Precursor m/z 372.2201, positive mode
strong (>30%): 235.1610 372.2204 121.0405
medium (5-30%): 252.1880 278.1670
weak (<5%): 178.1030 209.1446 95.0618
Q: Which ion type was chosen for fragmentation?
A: [M+H]+
Q: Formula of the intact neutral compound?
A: C20H26FN5O
Q: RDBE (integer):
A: 10
Q: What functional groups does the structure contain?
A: tertiary amine; aniline nitrogen; urea; benzene ring; pyridine; piperazine; aryl fluoride
Q: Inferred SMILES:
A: CCN1CCN(c2ccc(F)cc2C(C)NC(=O)Nc2cccnc2)CC1
Q: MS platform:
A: Bruker timsTOF Pro 2
Q: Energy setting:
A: 20 eV
Q: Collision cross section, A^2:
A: 187.8
